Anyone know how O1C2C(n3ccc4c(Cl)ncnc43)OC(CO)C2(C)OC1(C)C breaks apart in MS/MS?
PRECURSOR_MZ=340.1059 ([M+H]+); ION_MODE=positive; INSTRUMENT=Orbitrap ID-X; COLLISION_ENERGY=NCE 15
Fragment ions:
**5-30%** 340.1056 [C15H19ClN3O4+],129.0545 [C6H9O3+]
**30-100%** 154.0165 [C6H5ClN3+],282.0642 [C12H13ClN3O3+]
